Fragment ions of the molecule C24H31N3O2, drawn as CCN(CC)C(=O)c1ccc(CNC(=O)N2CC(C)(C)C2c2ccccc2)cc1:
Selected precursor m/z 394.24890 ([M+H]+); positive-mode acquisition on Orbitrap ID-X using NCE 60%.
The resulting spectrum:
INTENSE [>30%]:
160.03916 [C9H6NO2+]
MODERATE [5-30%]:
233.12878 [C13H17N2O2+] 105.06964 91.05396 [C7H7+] 89.03840 [C7H5+]
FAINT [<5%]:
107.04894 [C7H7O+] 105.03323 [C7H5O+] 72.04409 [C3H6NO+]
